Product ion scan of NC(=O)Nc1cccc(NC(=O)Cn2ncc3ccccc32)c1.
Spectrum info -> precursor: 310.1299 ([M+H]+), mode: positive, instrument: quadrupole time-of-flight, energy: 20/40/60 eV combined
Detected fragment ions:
77.040 12
103.055 18
104.050 11
131.061 100
164.083 21
267.125 26
293.104 26
310.131 26
CCS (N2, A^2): 166.0
